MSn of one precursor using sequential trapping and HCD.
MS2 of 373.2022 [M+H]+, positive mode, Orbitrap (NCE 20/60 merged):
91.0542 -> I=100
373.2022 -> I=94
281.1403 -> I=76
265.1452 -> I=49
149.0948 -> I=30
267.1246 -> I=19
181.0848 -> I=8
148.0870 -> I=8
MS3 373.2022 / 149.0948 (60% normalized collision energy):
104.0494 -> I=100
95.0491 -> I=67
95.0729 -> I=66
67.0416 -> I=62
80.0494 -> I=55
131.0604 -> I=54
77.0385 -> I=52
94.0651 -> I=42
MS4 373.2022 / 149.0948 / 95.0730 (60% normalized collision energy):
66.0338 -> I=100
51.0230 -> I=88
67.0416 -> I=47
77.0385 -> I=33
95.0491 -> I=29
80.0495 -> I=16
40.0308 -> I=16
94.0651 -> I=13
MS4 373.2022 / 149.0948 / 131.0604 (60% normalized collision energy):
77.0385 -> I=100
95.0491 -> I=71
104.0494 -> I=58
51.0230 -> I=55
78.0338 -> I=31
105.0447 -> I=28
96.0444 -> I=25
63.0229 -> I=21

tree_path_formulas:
C23H25N4O+, minus C15H14NO gives C8H11N3+, minus C2H2N2 gives C6H9N+
C23H25N4O+, minus C15H14NO gives C8H11N3+, minus H4N gives C8H7N2+
Q: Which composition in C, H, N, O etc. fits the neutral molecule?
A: C23H24N4O
Q: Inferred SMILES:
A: c12nc(N3CCOc4ccccc43)nc(NCc3ccccc3)c1CCCC2
